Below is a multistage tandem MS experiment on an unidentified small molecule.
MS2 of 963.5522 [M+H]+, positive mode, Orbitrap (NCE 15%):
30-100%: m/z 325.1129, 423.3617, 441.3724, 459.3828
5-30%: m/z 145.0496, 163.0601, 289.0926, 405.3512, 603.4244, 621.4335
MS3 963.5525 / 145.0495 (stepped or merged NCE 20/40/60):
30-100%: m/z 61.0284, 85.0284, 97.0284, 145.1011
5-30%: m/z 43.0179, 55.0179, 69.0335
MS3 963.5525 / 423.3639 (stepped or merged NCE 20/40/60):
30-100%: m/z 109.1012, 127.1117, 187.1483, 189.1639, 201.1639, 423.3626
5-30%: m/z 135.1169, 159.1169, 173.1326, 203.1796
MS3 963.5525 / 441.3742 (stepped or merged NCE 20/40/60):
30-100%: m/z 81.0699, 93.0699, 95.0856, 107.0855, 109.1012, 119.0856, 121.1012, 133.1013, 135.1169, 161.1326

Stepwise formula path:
C48H83O19+, minus C42H74O15 gives C6H9O4+
- MolecularFormula: C48H82O19
- Can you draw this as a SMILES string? CC(CCC(OC1OC(COC2OC(CO)C(O)C(O)C2O)C(O)C(O)C1O)C(C)(C)O)C1CCC2(C)C3CC=C4C(CCC(OC5OC(CO)C(O)C(O)C5O)C4(C)C)C3(C)C(O)CC12C
- Name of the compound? Mogroside III
- It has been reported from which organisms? Siraitia grosvenorii
